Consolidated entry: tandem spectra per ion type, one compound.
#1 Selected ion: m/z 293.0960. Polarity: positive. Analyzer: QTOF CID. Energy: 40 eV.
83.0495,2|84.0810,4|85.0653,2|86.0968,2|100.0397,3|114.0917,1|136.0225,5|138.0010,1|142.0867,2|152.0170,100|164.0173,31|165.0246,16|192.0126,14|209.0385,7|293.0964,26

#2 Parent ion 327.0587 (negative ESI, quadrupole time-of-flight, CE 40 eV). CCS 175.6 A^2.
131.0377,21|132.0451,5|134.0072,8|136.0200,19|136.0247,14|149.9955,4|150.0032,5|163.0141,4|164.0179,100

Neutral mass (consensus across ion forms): 292.0887 from 293.0960 as [M+H]+, 292.0893 from 327.0587 as [M+Cl]-
1. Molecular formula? C14H16N2O3S
2. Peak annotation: from the [M+H]+ precursor, 209.0385 C9H9N2O2S+, 192.0126 C9H6NO2S+, 165.0246 C8H7NOS+, 164.0173 C8H6NOS+, 152.0170 C7H6NOS+
3. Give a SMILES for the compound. O=C(Cn1ccc(=O)c2sccc21)NCC1CCCO1
4. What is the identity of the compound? 2-{7-oxo-4H,7H-thieno[3,2-b]pyridin-4-yl}-N-[(oxolan-2-yl)methyl]acetamide
